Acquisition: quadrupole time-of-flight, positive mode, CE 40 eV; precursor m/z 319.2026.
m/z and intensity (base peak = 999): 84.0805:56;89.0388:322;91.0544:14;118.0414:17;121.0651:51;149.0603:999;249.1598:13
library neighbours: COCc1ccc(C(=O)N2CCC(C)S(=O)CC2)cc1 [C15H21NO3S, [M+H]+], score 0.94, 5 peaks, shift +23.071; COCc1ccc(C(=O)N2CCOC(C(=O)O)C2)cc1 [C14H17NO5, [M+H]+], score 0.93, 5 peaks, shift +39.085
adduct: [M+H]+
neutral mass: 318.1943
formula: C18H26N2O3
diagnostic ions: 84.0805 = tetrahydropyridinium (piperidine type)
groups: amide, methoxy, benzene ring, piperidine
name: 4-(methoxymethyl)-N-[1-(2-methylpropanoyl)piperidin-4-yl]benzamide
smiles: COCc1ccc(C(=O)NC2CCN(C(=O)C(C)C)CC2)cc1
